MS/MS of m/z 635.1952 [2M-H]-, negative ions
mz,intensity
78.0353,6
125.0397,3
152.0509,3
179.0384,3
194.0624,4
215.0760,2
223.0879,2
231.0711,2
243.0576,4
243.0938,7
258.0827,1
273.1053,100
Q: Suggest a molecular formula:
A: C16H15FN2O4
Q: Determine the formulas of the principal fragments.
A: 243.0938 C14H12FN2O-, 243.0576 C13H8FN2O2-, 194.0624 C10H9FNO2-, 78.0353 C5H4N-
Q: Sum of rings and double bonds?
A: 10
Q: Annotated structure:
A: COc1ccc(C(C)NC(=O)c2cccc(C(=O)O)n2)cc1F
Q: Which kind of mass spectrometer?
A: Bruker timsTOF Pro 2
Q: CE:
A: 60 eV
Q: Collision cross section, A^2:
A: 229.3
